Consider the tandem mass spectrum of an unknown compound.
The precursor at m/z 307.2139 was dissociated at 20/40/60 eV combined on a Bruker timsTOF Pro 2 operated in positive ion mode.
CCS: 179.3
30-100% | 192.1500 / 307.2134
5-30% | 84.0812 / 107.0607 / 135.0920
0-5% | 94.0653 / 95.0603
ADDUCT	[M+H]+
FORMULA	C16H26N4O2
SMILES	CC(C(=O)N1CCOCC1)N1CCC(c2cnn(C)c2)CC1
